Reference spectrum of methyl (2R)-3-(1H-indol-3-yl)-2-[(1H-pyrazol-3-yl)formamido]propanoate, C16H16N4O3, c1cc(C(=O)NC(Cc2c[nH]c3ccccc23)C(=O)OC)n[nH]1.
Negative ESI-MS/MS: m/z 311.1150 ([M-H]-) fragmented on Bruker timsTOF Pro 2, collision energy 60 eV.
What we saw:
67.0313	3	C3H3N2-
92.0260	100	C4H2N3-
95.0240	11	C4H3N2O-
98.9957	7
106.0415	22	C5H4N3-
116.0514	41	C8H6N-
122.0369	44	C5H4N3O-
150.0299	5	C6H4N3O2-
Ion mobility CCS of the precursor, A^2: 174.5
